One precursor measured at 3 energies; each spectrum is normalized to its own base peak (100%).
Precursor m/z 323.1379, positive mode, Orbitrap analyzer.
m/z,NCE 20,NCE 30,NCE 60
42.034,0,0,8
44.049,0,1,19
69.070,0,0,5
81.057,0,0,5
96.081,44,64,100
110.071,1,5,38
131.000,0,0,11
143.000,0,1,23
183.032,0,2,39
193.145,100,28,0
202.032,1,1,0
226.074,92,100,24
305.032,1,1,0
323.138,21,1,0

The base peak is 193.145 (C10H17N4+) when the collision energy is low and 96.081 (C6H10N+) when it is high.
- What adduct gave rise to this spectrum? [M+H]+
- Assign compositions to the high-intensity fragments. 226.074 C10H13ClN3O+; 193.145 C10H17N4+; 183.032 C8H8ClN2O+; 143.000 C5H4ClN2O+; 131.000 C4H4ClN2O+; 110.071 C5H8N3+; 96.081 C6H10N+; 44.049 C2H6N+
- Which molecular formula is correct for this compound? C14H19ClN6O
- Top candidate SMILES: Cc1nnc(CN2CCC(Oc3ncc(Cl)cn3)CC2)n1C
